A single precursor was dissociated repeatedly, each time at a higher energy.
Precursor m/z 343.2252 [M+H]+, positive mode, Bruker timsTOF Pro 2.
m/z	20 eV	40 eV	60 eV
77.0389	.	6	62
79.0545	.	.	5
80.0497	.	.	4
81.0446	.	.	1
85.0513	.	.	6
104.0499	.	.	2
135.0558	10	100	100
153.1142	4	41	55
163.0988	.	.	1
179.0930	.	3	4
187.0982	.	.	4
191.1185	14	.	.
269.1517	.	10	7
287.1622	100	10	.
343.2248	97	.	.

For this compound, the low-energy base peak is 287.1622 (C14H19N6O+) and the high-energy base peak is 135.0558 (C7H7N2O+).
Which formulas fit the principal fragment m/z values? 287.1622 C14H19N6O+; 269.1517 C14H17N6+; 191.1185 C11H15N2O+; 153.1142 C7H13N4+; 135.0558 C7H7N2O+
Deduce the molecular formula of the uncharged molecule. C18H26N6O
Proposed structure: CC(C)(C)n1nc(C(=O)Nc2nnc(C3CCCC3)[nH]2)cc1C1CC1
